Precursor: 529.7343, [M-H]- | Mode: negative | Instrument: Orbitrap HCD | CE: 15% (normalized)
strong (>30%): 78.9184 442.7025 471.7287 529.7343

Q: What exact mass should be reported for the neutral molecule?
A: 530.7428
Q: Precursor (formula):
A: C11H8Br4N3O2-
Q: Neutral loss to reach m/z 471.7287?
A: C2H2O2
Q: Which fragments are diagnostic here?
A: 78.9184 = bromide
Q: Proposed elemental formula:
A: C11H9Br4N3O2
Q: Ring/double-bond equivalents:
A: 7
Q: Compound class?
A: Carboxylic acids and derivatives / Amino acids, peptides, and analogues
Q: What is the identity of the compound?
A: TMCB
Q: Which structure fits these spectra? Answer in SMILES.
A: CN(C)c1nc2c(Br)c(Br)c(Br)c(Br)c2n1CC(=O)O
